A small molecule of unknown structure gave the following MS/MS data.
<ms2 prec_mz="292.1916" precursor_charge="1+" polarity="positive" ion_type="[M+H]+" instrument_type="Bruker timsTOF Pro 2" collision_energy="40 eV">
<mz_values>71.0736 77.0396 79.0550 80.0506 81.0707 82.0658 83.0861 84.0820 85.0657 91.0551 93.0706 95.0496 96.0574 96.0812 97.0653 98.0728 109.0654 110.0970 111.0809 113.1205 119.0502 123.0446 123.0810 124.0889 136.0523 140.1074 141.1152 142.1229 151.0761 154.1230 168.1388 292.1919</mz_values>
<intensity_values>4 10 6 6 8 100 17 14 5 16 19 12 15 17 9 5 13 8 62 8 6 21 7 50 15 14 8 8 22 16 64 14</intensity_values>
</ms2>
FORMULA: C17H25NO3
SMILES: COc1ccc(OCCN2CCC3(CCCOC3)C2)cc1
